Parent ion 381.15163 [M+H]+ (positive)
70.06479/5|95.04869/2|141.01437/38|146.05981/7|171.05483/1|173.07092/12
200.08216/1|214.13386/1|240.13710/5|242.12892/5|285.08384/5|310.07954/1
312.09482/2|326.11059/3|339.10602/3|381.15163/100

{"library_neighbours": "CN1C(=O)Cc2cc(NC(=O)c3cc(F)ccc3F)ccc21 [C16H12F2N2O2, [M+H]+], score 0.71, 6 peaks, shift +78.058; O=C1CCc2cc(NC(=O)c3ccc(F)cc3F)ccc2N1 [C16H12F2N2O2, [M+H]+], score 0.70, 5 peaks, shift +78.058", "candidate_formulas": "C13H28ClF2N2O4P (+0.1 ppm), C23H24O3S (-0.7 ppm), C21H18F2N4O (-1.4 ppm), C9H21F4N8O2P (-4.7 ppm); 54 CHNOPSFCl formulas within 5 ppm", "formula": "C21H18F2N4O", "diagnostic_ions": "70.06479 = pyrrolinium (proline/pyrrolidine immonium)", "smiles": "O=C(Nc1ccc(-c2ccc(N3CCCC3)nn2)cc1)c1ccc(F)cc1F", "instrument": "Orbitrap ID-X", "collision_energy": "stepped or merged NCE 20/60"}
